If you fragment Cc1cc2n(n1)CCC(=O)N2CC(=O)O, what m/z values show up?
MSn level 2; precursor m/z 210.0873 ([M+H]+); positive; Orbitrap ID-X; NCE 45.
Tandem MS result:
large: 110.0710. medium: 55.0176; 122.0710; 83.0600; 156.0766; 152.0817; 136.0868. small: 164.0819; 210.0876; 98.0710; 168.0768.
